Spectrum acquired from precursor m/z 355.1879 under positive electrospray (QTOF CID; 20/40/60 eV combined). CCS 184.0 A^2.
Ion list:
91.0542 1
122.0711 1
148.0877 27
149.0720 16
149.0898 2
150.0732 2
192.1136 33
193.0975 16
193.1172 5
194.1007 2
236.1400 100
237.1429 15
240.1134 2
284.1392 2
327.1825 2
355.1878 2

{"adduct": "[M+H]+", "fragments": "236.1400 C12H18N3O2+, 193.0975 C10H13N2O2+, 192.1136 C10H14N3O+, 149.0720 C8H9N2O+, 148.0877 C8H10N3+", "formula": "C18H22N6O2", "groups": "amide; benzene ring; pyrazole", "smiles": "CC1Cc2c(C(=O)NCCn3nnc4ccccc43)nn(C)c2C(C)O1"}
